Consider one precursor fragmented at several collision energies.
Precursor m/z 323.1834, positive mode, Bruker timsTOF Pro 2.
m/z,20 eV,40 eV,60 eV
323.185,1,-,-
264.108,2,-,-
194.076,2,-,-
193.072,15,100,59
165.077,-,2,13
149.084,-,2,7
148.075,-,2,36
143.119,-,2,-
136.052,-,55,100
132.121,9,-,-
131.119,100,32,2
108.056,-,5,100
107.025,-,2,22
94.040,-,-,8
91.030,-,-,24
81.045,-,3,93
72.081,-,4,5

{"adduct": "[M+H]+", "fragments": "193.072 C8H9N4O2+, 131.119 C6H15N2O+, 81.045 C4H5N2+", "formula": "C14H22N6O3", "smiles": "C(C)(C)NC(=O)CN(C)Cc1nc2c(=O)n(C)c(=O)n(C)c2[nH]1", "name": "2-{[(1,3-dimethyl-2,6-dioxo-2,3,6,9-tetrahydro-1H-purin-8-yl)methyl](methyl)amino}-N-(propan-2-yl)acetamide"}
